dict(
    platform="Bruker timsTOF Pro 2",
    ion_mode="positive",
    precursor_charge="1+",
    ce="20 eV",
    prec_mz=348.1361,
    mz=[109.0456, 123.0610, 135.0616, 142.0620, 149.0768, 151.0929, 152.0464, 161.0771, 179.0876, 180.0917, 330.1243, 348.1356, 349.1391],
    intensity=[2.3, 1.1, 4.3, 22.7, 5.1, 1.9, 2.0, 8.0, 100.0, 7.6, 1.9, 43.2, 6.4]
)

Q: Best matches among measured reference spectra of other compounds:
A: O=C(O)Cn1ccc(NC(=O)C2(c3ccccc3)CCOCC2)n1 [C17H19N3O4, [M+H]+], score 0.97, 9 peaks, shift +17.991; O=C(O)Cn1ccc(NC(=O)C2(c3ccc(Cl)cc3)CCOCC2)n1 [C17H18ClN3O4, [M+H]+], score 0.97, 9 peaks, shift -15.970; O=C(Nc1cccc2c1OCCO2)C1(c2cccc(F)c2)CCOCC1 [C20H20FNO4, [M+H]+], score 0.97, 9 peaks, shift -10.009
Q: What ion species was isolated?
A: [M+H]+
Q: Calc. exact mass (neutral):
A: 347.1281
Q: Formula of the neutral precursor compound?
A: C17H18FN3O4
Q: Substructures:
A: carboxylic acid, amide, benzene ring, pyrazole, aryl fluoride
Q: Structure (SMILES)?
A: c1(NC(=O)C2(c3cccc(F)c3)CCOCC2)ccn(CC(=O)O)n1
